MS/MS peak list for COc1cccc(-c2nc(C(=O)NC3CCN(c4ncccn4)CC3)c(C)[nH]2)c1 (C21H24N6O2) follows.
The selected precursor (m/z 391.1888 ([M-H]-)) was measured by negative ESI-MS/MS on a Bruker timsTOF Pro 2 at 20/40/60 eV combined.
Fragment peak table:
Intense: 391.188 172.064 | Moderate: 144.069 187.088 376.165 118.029
CCS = 213.5
